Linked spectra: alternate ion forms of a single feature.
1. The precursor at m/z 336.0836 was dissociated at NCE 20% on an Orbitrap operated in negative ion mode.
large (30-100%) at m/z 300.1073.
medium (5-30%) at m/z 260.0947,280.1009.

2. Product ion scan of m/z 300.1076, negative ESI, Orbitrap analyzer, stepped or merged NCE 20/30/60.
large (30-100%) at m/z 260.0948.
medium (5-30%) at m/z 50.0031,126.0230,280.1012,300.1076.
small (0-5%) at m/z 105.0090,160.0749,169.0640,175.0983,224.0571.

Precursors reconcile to 301.1142 from 336.0836 as [M+Cl]-, 301.1149 from 300.1076 as [M-H]-.
Formula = C12H14F3N5O
Fragments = from the [M+Cl]- precursor, 300.1073 C12H13F3N5O-, 280.1009 C12H12F2N5O-, 260.0947 C12H11FN5O-
Smiles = n1[nH]c(C(=O)NCC(F)(F)F)cc1-c1c(C)nn(C)c1C
